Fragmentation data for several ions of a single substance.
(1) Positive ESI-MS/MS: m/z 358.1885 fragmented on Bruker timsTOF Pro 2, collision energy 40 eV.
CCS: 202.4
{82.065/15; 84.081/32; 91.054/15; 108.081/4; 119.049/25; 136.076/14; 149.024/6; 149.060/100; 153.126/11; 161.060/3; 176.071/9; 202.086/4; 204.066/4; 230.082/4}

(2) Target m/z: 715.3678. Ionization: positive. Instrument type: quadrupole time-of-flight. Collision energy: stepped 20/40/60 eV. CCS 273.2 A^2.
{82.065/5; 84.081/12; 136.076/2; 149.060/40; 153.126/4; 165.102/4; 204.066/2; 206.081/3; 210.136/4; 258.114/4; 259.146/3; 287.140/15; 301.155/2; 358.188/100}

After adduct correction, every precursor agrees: 357.1812 from 358.1885 as [M+H]+; 357.1803 from 715.3678 as [2M+H]+.
Question: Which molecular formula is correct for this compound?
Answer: C18H23N5O3
Question: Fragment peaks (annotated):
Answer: from the [2M+H]+ precursor, 358.188 C18H24N5O3+; 210.136 C9H16N5O+; 149.060 C9H9O2+; 84.081 C5H10N+; 82.065 C5H8N+
Question: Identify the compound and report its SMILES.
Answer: Cc1c(C(=O)NC(C)c2ccc3c(c2)OCO3)nnn1C1CCNCC1
